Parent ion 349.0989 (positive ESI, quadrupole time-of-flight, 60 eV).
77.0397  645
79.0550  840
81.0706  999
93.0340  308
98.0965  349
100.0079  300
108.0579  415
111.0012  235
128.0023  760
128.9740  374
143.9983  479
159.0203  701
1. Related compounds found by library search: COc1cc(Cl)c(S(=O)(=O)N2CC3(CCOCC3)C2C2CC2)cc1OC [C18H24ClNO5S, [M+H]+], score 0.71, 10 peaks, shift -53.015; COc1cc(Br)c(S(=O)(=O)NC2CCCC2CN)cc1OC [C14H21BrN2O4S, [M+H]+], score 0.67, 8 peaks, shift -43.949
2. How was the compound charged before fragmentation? [M+H]+
3. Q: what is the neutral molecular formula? C14H21ClN2O4S
4. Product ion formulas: 159.0203 C7H8ClO2+; 81.0706 C6H9+; 79.0550 C6H7+
5. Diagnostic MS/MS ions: 77.0397 = phenyl
6. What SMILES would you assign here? COc1cc(Cl)c(S(=O)(=O)NC2CCCCC2N)cc1OC
7. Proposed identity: N-[(1R,2R)-2-aminocyclohexyl]-2-chloro-4,5-dimethoxybenzene-1-sulfonamide
